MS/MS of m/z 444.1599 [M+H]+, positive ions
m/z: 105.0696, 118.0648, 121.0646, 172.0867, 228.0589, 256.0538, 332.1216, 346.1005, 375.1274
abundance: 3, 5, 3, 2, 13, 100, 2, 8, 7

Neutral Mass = 443.1528
Formula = C23H21N7OS
Rdbe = 17
Smiles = Cc1nn(C)c2nc(-c3cccs3)cc(C(=O)NCc3ccccc3Cn3cncn3)c12
Instrument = Orbitrap ID-X
Collision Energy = NCE 30%
